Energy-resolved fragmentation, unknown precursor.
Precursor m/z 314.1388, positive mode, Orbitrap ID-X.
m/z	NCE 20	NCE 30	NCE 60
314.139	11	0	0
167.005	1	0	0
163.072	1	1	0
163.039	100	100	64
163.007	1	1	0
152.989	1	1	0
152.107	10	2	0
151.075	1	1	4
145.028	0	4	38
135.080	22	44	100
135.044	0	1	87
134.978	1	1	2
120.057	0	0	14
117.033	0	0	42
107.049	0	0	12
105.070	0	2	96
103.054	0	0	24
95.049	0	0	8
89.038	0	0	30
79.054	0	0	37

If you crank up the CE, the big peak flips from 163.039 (C9H7O3+) to 135.080 (C9H11O+).
Question: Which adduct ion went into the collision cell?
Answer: [M+H]+
Question: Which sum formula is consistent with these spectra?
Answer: C18H19NO4
Question: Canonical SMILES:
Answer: COc1ccc(CCNC(=O)C=Cc2ccc(O)c(O)c2)cc1
Question: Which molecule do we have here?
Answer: N-Caffeoyl O-methyltyramine
